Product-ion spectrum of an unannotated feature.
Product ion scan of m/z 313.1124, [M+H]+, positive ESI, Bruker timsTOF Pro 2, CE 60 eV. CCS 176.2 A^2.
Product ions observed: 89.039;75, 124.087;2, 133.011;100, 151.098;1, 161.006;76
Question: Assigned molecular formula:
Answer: C16H16N4OS
Question: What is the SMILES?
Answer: CCc1nnc2n1CCN(C(=O)c1cc3ccccc3s1)C2
